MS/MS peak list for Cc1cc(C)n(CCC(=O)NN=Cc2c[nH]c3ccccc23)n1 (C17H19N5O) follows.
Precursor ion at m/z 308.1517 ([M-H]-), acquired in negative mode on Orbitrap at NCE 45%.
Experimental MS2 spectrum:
above 30% of base peak | 212.0823; 141.0453
5-30% | 143.0610; 116.0501; 95.0610; 41.9981
below 5% | 158.0718; 95.0246
